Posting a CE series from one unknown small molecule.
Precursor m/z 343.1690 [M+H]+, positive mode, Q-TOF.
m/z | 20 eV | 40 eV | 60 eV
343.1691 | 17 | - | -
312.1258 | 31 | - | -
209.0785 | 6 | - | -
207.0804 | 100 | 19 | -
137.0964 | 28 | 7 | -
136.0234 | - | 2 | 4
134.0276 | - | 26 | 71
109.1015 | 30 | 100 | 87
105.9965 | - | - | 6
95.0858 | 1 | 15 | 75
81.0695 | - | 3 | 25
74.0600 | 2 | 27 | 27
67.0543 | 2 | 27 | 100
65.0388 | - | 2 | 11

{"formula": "C16H26N2O4S", "smiles": "CNC(=O)CC1CS(=O)(=O)CCN1C(=O)CC1CC2CCC1C2", "name": "2-[4-(2-{bicyclo[2.2.1]heptan-2-yl}acetyl)-1,1-dioxo-1lambda6-thiomorpholin-3-yl]-N-methylacetamide"}
